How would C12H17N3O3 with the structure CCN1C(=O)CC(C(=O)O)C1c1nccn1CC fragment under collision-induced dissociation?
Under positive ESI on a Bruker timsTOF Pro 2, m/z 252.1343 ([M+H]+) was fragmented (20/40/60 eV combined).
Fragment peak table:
    {84.082, 39} (C5H10N+)
    {97.077, 100} (C5H9N2+)
    {135.092, 22} (C8H11N2+)
    {156.066, 26} (C7H10NO3+)
    {163.087, 17} (C9H11N2O+)
    {179.082, 17} (C9H11N2O2+)
    {207.077, 86} (C10H11N2O3+)
    {252.135, 99} (C12H18N3O3+)
CCS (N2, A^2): 154.7
